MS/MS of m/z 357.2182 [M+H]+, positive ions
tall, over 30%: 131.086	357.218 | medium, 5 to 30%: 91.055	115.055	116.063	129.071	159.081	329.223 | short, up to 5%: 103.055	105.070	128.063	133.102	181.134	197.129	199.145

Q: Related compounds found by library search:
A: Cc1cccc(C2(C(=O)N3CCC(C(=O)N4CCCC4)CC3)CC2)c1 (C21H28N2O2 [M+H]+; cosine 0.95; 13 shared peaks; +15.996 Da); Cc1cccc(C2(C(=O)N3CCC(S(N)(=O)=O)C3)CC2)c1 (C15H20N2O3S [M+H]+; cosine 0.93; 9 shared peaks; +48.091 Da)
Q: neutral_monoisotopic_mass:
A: 356.2100
Q: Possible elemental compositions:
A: C13H30ClFN6O2 (+1.8 ppm), C21H28N2O3 (+2.6 ppm), C14H25FN8O2 (+6.9 ppm), C15H33ClN2O5 (+8.8 ppm), C19H27F3N2O (+9.5 ppm); 41 CHNOPSFCl formulas within 10 ppm
Q: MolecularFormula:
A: C21H28N2O3
Q: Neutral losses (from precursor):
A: CO (carbon monoxide) to 329.223
Q: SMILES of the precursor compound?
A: Cc1cccc(C2(C(=O)N3CCC(C4CCC(C(N)=O)O4)CC3)CC2)c1
Q: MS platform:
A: Bruker timsTOF Pro 2
Q: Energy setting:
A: 20/40/60 eV combined
Q: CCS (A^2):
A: 182.7
